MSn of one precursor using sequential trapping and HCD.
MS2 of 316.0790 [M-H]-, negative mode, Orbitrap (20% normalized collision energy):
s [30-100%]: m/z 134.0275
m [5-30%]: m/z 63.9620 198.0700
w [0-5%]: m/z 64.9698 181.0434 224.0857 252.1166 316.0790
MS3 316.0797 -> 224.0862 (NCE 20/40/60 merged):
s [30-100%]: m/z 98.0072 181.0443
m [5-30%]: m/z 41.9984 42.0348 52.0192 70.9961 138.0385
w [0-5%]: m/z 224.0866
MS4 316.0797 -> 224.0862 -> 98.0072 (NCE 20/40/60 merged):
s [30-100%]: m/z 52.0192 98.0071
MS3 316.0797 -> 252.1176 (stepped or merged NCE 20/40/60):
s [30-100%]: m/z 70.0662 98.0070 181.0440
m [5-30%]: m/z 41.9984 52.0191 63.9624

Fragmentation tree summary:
C12H18N3O3S2- -(C2H4O2S)-> C10H14N3OS- -(C6H10N2O)-> C4H4NS-
C12H18N3O3S2- -(O2S)-> C12H18N3OS-
Formula: C12H19N3O3S2
Smiles: CCC(NC(=O)N1CCS(=O)(=O)CC1)c1nc(C)cs1
